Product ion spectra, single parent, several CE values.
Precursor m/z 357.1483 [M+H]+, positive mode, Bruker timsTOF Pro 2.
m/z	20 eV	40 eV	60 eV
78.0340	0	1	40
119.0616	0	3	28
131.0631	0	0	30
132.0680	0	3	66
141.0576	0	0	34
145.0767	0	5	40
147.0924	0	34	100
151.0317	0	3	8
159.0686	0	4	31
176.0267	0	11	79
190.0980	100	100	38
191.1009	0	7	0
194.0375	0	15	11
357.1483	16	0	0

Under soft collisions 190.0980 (C10H12N3O+) leads; under hard collisions 147.0924 (C9H11N2+) leads.
fragments: 194.0375 C10H9ClNO+, 190.0980 C10H12N3O+, 176.0267 C10H7ClN+, 147.0924 C9H11N2+, 145.0767 C9H9N2+, 141.0576 C10H7N+, 132.0680 C8H8N2+, 78.0340 C5H4N+
formula: C19H21ClN4O
smiles: O=C(NC1CCN(c2ccccn2)C1)N1CCc2ccc(Cl)cc2C1
name: 7-chloro-N-[1-(pyridin-2-yl)pyrrolidin-3-yl]-1,2,3,4-tetrahydroisoquinoline-2-carboxamide
